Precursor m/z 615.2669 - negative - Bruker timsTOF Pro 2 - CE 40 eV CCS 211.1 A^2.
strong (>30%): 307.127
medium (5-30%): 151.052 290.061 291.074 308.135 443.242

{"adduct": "[2M-H]-", "neutral_mass": "308.1372", "formula": "C15H20N2O5", "rdbe": "7", "groups": "carboxylic acid; amide; pyridine", "smiles": "Cn1cccc(C(=O)NCC(C(=O)O)C2CCOCC2)c1=O"}
